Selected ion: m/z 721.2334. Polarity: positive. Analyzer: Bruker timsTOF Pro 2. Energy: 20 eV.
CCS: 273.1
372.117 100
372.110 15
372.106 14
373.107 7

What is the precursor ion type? [2M+Na]+. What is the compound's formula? C15H19N5O3S.
